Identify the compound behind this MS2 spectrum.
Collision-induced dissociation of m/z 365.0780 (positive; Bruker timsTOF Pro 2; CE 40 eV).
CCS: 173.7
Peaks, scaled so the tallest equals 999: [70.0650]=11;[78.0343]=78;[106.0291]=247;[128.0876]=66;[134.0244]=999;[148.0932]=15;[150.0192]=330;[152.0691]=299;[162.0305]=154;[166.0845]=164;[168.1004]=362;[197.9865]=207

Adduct [M+H]+ -> M = 365.0780 - 1.0073 = 364.0707 Da
Within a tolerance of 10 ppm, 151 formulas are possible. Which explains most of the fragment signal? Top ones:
C11H10FN10O2P -0.7 ppm, 100%
C14H15F3N2O4S +0.7 ppm, 100%
C12H10ClFN10O -1.2 ppm, 100%
C13H13F4N4O2P -1.4 ppm, 100%
Both C14H15F3N2O4S and C11H10FN10O2P account for the product ions equally. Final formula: C14H15F3N2O4S (+0.7 ppm, RDBE 7).
Product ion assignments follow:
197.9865 C7H4NO4S+, loss of C7H12F3N
168.1004 C7H13F3N+, loss of C7H3NO4S
166.0845 C7H11F3N+, loss of C7H5NO4S
152.0691 C6H9F3N+, loss of C8H7NO4S
128.0876 C7H11FN+, loss of C7H5F2NO4S
106.0291 C6H4NO+, loss of C8H12F3NO3S
Cleavage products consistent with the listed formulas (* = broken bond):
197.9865 *S(=O)(=O)c1ccc2[nH]c(=O)oc2c1
168.1004 *N1CCCC(C(F)(F)F)C1C
166.0845 *N1CCCC(C(F)(F)F)C1C
152.0691 *C1C(C(F)(F)F)CCCN1*
With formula C14H15F3N2O4S, the structure that explains the spectrum is CC1C(C(F)(F)F)CCCN1S(=O)(=O)c1ccc2[nH]c(=O)oc2c1.
